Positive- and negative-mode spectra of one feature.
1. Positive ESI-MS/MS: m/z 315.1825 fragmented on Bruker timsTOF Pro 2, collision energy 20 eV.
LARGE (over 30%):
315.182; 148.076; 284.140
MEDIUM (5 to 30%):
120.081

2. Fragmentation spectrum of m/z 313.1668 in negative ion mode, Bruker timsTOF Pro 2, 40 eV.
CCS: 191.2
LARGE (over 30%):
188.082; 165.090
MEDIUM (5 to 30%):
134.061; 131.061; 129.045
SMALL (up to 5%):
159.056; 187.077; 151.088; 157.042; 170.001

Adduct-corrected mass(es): 314.1752 from 315.1825 as [M+H]+, 314.1741 from 313.1668 as [M-H]-.
Formula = C17H22N4O2
Fragments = from the [M-H]- precursor, 188.082 C10H10N3O-; 159.056 C9H7N2O-; 134.061 C8H8NO-; 131.061 C8H7N2-; 129.045 C8H5N2-
Smiles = CNC(=O)c1ccc(CNc2nnc(CC3CCCC3)o2)cc1
